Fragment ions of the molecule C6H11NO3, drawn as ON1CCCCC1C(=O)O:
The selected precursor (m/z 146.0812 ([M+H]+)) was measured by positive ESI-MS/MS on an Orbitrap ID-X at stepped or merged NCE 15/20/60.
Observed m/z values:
{"x": [55.0541, 70.0650, 82.0650, 100.0756, 110.0599, 128.0706, 146.0812], "height": [64, 55, 40, 100, 63, 69, 61], "ion": ["C4H7+", "C4H8N+", "C5H8N+", "C5H10NO+", "C6H8NO+", "C6H10NO2+", "C6H12NO3+"]}
